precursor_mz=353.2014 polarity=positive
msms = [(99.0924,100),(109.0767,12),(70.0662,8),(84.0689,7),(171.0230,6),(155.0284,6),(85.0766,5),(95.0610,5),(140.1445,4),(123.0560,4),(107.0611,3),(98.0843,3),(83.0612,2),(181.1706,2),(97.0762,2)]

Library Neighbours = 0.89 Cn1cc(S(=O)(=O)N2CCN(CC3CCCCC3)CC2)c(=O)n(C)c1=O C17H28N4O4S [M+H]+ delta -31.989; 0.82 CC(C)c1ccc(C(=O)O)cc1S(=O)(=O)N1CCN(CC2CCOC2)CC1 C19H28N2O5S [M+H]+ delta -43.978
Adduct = [M+H]+
Neutral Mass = 352.1933
Candidate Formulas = C17H34ClO3P (+2.0 ppm), C17H28N4O2S (+2.3 ppm), C16H27F3N2O3 (-9.2 ppm); 37 CHNOPSFCl formulas within 10 ppm
Formula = C17H28N4O2S
Groups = tertiary amine; sulfonamide; piperazine; imidazole
Smiles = O=S(=O)(c1cnc2n1CCC2)N1CCN(CC2CCCCC2)CC1
Instrument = Bruker timsTOF Pro 2
Collision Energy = 60 eV
Ccs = 184.6
